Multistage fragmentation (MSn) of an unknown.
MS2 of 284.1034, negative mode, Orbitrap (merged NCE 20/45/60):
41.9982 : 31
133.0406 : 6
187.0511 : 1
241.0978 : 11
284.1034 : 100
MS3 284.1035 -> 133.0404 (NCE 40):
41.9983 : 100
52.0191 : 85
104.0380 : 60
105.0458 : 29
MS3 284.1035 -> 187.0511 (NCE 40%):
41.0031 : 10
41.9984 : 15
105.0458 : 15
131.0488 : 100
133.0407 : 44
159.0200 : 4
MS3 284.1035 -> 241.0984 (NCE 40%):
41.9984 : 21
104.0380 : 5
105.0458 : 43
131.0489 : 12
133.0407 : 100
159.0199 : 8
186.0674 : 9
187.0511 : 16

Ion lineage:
C15H14N3O3- -(C8H9NO2)-> C7H5N2O-
C15H14N3O3- -(CHNO)-> C14H13N2O2-
Adduct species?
[M-H]-
Molecular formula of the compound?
C15H15N3O3
What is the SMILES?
O=C(Nc1ccc(-c2noc(=O)[nH]2)cc1)C1CC=CCC1
